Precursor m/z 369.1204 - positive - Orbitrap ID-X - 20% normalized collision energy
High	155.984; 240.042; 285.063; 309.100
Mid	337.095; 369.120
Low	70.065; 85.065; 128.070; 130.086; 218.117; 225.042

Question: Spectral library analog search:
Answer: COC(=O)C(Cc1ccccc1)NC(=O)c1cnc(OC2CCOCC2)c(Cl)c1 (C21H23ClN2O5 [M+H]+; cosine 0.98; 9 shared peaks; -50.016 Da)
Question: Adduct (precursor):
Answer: [M+H]+
Question: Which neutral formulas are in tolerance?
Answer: C13H25ClF3O4P (0.0 ppm), C17H21ClN2O5 (-2.1 ppm), C13H22FN2O7P (-4.7 ppm); 58 CHNOPSFCl formulas within 5 ppm
Question: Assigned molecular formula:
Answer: C17H21ClN2O5
Question: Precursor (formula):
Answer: C17H22ClN2O5+
Question: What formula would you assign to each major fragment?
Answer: 309.100 C15H18ClN2O3+; 240.042 C11H11ClNO3+; 155.984 C6H3ClNO2+
Question: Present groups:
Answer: ester, amide, methoxy, pyridine, pyrrolidine, aryl chloride
Question: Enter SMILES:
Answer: COC(=O)C1CCCN1C(=O)c1cnc(OC2CCOCC2)c(Cl)c1
